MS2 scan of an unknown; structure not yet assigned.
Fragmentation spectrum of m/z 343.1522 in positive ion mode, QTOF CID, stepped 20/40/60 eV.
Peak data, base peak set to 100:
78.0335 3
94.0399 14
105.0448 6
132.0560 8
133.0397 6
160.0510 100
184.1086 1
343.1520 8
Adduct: [M+H]+
Neutral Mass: 342.1440
Precursor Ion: C16H19N6O3+
Fragments: 160.0510 C8H6N3O+; 133.0397 C7H5N2O+; 132.0560 C7H6N3+; 105.0448 C6H5N2+; 94.0399 C4H4N3+; 78.0335 C5H4N+
Formula: C16H18N6O3
Rdbe: 11
Groups: amide, morpholine, pyrazole, pyrimidine
Smiles: Cc1noc(C2CN(C(=O)c3cn4nccc4nc3C)CC(C)O2)n1
Name: (2R,6R)-2-methyl-6-(3-methyl-1,2,4-oxadiazol-5-yl)-4-{5-methylpyrazolo[1,5-a]pyrimidine-6-carbonyl}morpholine
